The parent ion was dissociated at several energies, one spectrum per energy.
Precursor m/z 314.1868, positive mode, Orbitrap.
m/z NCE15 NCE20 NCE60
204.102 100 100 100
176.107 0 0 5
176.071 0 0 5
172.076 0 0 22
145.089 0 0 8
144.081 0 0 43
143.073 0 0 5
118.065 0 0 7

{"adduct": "[M+H]+", "fragments": "204.102 C12H14NO2+; 172.076 C11H10NO+; 144.081 C10H10N+", "formula": "C18H23N3O2", "smiles": "N(CCn1cccc1)C(=O)c1ccc(N2CCC(OC)C2)cc1"}
